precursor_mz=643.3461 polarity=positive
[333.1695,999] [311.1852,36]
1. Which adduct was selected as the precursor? [2M+Na]+
2. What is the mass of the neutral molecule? 310.1794
3. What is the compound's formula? C18H22N4O
4. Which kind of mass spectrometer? Bruker timsTOF Pro 2
5. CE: 20 eV
6. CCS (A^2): 295.3
